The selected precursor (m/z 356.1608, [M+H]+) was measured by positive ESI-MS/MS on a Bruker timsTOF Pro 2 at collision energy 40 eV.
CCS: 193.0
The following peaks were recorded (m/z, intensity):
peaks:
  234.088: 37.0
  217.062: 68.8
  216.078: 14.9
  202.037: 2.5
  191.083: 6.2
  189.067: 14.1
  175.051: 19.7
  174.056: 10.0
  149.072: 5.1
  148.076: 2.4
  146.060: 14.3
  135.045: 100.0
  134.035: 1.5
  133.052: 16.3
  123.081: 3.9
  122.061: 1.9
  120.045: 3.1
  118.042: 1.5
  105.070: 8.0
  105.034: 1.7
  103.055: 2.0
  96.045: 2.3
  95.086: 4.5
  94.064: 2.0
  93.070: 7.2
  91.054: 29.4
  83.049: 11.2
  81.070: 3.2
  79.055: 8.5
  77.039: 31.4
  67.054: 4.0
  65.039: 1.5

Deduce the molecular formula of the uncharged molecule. C19H21N3O4. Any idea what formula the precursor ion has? C19H22N3O4+. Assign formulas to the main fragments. 234.088 C11H12N3O3+; 217.062 C11H9N2O3+; 135.045 C8H7O2+. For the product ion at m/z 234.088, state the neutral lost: C8H10O. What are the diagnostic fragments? 77.039 = phenyl. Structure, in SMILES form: C#CC(NC(=O)Cc1nnc(-c2ccccc2OC)o1)C1CCOCC1.
